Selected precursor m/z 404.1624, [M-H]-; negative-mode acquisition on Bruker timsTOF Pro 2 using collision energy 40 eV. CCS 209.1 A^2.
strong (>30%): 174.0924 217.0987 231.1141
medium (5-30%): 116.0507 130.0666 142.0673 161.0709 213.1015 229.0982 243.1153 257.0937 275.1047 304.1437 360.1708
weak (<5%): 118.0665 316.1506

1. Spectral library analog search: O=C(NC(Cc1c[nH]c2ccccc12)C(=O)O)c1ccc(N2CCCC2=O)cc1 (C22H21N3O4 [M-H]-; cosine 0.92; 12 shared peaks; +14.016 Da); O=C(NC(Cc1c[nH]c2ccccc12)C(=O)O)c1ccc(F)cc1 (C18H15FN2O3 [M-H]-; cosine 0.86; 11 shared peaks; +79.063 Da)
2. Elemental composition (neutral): C23H23N3O4
3. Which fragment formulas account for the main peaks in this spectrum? 257.0937 C14H13N2O3-, 231.1141 C13H15N2O2-, 217.0987 C12H13N2O2-, 174.0924 C11H12NO-, 116.0507 C8H6N-
4. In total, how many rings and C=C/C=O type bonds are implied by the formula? 14
5. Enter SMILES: O=C(NC(Cc1c[nH]c2ccccc12)C(=O)O)c1ccc(N2CCCCC2=O)cc1
